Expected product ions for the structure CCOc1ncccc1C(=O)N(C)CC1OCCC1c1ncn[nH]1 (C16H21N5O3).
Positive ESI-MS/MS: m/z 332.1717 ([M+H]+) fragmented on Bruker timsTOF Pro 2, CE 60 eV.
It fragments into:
78.0343 (5), 80.0500 (5), 94.0293 (63), 104.0497 (2), 110.0719 (4), 122.0241 (100), 122.0718 (4), 124.0397 (7), 148.0396 (2), 150.0556 (9), 152.0826 (4)
Collision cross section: 175.0
